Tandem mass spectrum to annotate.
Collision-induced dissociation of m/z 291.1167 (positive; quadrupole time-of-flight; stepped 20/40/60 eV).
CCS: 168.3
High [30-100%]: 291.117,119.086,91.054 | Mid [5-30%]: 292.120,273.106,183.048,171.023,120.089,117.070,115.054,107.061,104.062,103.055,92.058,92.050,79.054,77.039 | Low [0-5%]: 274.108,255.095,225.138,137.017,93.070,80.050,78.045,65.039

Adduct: [M+H]+
Formula: C15H18N2O2S
Smiles: c1(S(=O)(=O)NCc2ccccn2)cc(C)c(C)cc1C
